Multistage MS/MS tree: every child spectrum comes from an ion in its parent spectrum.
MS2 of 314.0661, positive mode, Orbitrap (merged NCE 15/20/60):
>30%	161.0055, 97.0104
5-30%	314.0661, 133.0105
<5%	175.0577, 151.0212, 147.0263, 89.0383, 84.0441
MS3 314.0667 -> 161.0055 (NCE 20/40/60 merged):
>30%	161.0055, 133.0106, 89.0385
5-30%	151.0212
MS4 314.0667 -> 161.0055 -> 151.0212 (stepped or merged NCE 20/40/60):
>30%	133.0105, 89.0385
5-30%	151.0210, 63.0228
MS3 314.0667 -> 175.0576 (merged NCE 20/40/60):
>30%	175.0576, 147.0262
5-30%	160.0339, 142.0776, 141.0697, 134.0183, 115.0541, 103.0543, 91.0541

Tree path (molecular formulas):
C17H16NOS2+ -(C8H11NS)-> C9H5OS+
{"adduct": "[M+H]+", "formula": "C17H15NOS2", "smiles": "O=C(c1cc2ccccc2s1)N(Cc1ccsc1)C1CC1"}
